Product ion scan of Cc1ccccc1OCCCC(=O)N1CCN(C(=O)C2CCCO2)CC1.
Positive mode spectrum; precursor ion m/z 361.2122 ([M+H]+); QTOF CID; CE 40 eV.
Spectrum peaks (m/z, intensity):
70.065,4 71.049,18 71.060,30 86.060,4 87.092,9 98.060,19 111.092,8 112.076,6 121.065,5 131.085,3 155.119,45 159.081,4 168.103,33 177.091,2 185.129,11 253.155,100
